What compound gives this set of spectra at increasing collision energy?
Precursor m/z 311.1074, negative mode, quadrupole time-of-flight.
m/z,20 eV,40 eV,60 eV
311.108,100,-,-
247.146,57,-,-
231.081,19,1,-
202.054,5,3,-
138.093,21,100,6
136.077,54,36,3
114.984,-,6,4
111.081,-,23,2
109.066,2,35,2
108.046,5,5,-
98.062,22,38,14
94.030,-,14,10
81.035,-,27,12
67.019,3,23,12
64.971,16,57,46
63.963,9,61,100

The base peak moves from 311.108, C14H19N2O4S-, at the lowest energy to 63.963, O2S-, at the highest.
Which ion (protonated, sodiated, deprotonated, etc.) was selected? [M-H]-. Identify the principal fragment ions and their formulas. 231.081 C9H15N2O3S-, 138.093 C8H12NO-, 136.077 C8H10NO-, 111.081 C7H11O-, 109.066 C7H9O-, 98.062 C5H8NO-, 94.030 C5H4NO-, 81.035 C5H5O-. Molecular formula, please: C14H20N2O4S. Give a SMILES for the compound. CC1CC1C(=O)N1CC(CS(=O)(=O)NCc2ccco2)C1. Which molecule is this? N-[(furan-2-yl)methyl]-1-[1-(2-methylcyclopropanecarbonyl)azetidin-3-yl]methanesulfonamide.
